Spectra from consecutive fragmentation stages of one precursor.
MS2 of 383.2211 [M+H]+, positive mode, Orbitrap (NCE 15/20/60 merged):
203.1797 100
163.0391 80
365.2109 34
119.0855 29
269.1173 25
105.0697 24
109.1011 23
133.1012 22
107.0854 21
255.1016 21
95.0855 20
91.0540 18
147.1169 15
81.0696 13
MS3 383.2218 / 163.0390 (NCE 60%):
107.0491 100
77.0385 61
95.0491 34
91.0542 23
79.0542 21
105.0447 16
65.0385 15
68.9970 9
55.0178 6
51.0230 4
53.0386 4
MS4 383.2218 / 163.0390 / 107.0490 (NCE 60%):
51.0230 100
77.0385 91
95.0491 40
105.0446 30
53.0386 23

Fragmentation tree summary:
C24H31O4+, minus C15H24O gives C9H7O3+, minus C2O2 gives C7H7O+
Formula: C24H30O4
Name: (3'alpha,5'alpha,9'xi,10'beta)-O-(3-Hydroxy-7-drimen-11-yl)umbelliferone
Smiles: CC1=CCC2C(C)(C)C(O)CCC2(C)C1COc1ccc2ccc(=O)oc2c1
